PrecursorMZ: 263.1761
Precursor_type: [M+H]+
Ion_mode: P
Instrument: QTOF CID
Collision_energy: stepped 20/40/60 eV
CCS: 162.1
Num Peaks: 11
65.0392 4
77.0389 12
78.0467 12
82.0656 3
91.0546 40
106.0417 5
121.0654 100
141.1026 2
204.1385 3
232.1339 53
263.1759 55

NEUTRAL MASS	262.1681
PRECURSOR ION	C15H23N2O2+
FRAGMENTS	232.1339 C14H18NO2+; 121.0654 C8H9O+; 91.0546 C7H7+; 78.0467 C6H6+; 77.0389 C6H5+
NEUTRAL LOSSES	CH5N (methylamine) to 232.1339
DIAGNOSTIC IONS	91.0546 = benzyl/tropylium, 77.0389 = phenyl
FORMULA	C15H22N2O2
RDBE	6
GROUPS	amide, methoxy, tertiary amine, benzene ring, piperidine
SMILES	CNC(=O)C1CCN(Cc2cccc(OC)c2)CC1
NAME	1-[(3-methoxyphenyl)methyl]-N-methylpiperidine-4-carboxamide
